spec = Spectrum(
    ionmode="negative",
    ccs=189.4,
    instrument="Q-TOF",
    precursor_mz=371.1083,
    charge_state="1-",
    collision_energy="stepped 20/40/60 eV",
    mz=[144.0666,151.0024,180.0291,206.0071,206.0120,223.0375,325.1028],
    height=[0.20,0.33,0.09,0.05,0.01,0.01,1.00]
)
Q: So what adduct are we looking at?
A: [M+HCOO]-
Q: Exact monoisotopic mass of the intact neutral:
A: 326.1100
Q: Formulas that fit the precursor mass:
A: C15H19FN2O3S (+0.2 ppm), C13H21F3N2S2 (+0.8 ppm), C12H20ClF5O2 (+8.9 ppm); 64 CHNOPSFCl formulas within 10 ppm
Q: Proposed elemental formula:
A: C15H19FN2O3S
Q: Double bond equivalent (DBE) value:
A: 7
Q: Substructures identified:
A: alcohol, methoxy, urea, benzene ring, thiophene, aryl fluoride
Q: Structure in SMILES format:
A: COCCC(CO)NC(=O)NCc1cc2cc(F)ccc2s1
